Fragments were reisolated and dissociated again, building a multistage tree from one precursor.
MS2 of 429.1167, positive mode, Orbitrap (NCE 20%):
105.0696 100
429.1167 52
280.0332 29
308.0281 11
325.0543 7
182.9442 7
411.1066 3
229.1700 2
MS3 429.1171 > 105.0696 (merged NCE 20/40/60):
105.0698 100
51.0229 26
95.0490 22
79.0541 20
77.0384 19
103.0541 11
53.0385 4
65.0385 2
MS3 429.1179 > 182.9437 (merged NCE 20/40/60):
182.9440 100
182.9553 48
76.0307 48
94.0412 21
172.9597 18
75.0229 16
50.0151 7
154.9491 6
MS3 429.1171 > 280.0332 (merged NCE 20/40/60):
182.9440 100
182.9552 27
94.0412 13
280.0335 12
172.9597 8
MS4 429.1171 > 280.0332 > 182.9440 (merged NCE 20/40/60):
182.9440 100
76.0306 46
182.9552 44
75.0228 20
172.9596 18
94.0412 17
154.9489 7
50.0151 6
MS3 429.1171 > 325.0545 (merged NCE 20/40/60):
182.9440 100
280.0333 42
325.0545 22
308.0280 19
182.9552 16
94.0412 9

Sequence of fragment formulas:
C22H26BrN2O2+ -(C14H17BrN2O2)-> C8H9+
C22H26BrN2O2+ -(C15H22N2O)-> C7H4BrO+
C22H26BrN2O2+ -(C9H11NO)-> C13H15BrNO+ -(C6H11N)-> C7H4BrO+
C22H26BrN2O2+ -(C8H8)-> C14H18BrN2O2+
What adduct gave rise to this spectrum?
[M+H]+
What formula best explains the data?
C22H25BrN2O2
Give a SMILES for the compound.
Cc1ccccc1CNC(=O)C1(C)CCCN(C(=O)c2ccccc2Br)C1
Name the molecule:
1-(2-bromobenzoyl)-3-methyl-N-[(2-methylphenyl)methyl]piperidine-3-carboxamide
